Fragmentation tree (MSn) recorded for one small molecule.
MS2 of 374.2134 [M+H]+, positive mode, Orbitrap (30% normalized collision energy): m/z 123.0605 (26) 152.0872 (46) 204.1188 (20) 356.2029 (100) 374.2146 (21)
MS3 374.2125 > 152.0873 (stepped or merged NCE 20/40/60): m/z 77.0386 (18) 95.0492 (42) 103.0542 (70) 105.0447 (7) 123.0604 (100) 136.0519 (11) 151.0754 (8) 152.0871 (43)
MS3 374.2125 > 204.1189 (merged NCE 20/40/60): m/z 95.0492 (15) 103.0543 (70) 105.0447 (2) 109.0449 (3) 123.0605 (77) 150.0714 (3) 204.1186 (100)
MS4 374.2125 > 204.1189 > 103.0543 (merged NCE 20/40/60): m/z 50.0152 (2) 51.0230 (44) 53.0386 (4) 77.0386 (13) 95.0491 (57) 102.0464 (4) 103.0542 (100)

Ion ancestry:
C22H29FNO3+ -(C13H18O3)-> C9H11FN+
C22H29FNO3+ -(C9H14O3)-> C13H15FN+ -(C5H8FN)-> C8H7+
Question: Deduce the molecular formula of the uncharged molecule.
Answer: C22H28FNO3
Question: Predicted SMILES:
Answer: O(C)c1c(OC)cccc1C(O)C1CCN(CCc2ccc(F)cc2)CC1
Question: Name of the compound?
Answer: Volinanserin
